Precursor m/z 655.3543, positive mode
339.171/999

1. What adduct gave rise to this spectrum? [2M+Na]+
2. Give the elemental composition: C15H28N2O3S
3. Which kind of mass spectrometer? Bruker timsTOF Pro 2
4. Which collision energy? 20 eV
5. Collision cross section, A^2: 292.2
